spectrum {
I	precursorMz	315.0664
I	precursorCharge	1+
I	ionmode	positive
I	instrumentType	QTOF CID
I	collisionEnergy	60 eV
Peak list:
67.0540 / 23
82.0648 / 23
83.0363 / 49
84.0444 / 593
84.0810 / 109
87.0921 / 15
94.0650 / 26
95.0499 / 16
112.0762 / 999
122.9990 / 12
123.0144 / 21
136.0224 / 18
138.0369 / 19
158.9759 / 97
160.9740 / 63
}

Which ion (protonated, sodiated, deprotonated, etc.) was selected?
[M+H]+
Neutral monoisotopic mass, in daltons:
314.0589
Ion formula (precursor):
C14H17Cl2N2O2+
List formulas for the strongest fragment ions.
158.9759 C7H5Cl2+, 112.0762 C6H10NO+, 84.0810 C5H10N+, 84.0444 C4H6NO+, 83.0363 C4H5NO+
How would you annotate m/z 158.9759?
C7H5Cl2+
Going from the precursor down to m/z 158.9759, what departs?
C7H12N2O2
Give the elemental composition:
C14H16Cl2N2O2
Sum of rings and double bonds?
7
Q: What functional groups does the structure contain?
amide; lactam; benzene ring; aryl chloride
Proposed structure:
CCN1CC(NC(=O)Cc2ccc(Cl)c(Cl)c2)CC1=O
